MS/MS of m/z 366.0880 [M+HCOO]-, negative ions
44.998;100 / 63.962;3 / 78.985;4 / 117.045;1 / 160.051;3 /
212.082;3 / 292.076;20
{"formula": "C13H15N5O3S", "fragments": "78.985 CH3O2S-; 63.962 O2S-", "name": "1-[2-(3-methanesulfonylpyrrolidine-1-carbonyl)phenyl]-1H-1,2,3,4-tetrazole", "smiles": "CS(=O)(=O)C1CCN(C(=O)c2ccccc2-n2cnnn2)C1", "instrument": "Orbitrap ID-X", "collision_energy": "NCE 15/20/60 merged"}
